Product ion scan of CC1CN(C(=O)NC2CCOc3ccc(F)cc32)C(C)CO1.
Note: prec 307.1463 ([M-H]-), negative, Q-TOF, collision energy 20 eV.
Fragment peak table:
111.025 [0.38](C6H4FO-) 114.092 [0.10](C6H12NO-) 164.052 [0.09](C9H7FNO-) 166.067 [0.04](C9H9FNO-) 192.046 [0.41](C10H7FNO2-) 279.115 [1.00](C14H16FN2O3-) 307.147 [0.98](C16H20FN2O3-)
